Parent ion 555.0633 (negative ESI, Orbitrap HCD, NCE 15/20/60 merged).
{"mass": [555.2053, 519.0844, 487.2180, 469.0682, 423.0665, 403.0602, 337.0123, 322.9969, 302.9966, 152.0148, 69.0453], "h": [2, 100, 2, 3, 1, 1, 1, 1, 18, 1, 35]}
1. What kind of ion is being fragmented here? [M+Cl]-
2. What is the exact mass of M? 520.0937
3. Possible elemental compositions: C22H16F4N6O3S (-0.3 ppm), C21H18ClF5N4O4 (+0.4 ppm), C17H22FN6O8PS (-0.5 ppm), C15H22F2N4O12S (+3.1 ppm), C19H25N2O11PS (+4.3 ppm); 318 CHNOPSFCl formulas within 5 ppm
4. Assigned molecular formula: C21H18ClF5N4O4
5. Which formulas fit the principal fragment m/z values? 519.0844 C21H17ClF5N4O4-
6. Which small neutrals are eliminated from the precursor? ClH (hydrogen chloride) to 519.0844
7. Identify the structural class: Benzenoids > Benzene and substituted derivatives > Anilides
8. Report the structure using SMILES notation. CCn1c(CO)nn(-c2cc(OC(C)C(F)(F)F)c(C(=O)Nc3c(F)cccc3Cl)cc2F)c1=O
